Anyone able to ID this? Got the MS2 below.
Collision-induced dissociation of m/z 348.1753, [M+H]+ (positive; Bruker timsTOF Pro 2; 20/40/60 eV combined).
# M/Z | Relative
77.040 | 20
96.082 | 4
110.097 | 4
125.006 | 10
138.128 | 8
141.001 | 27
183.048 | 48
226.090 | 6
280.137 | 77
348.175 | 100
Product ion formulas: 280.137 C15H22NO2S+; 183.048 C9H11O2S+; 141.001 C6H5O2S+
Determine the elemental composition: C18H25N3O2S
Functional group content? tertiary amine; benzene ring; piperidine; pyrazole
Structure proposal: O=S(=O)(CCCN1CCCCC1Cn1cccn1)c1ccccc1
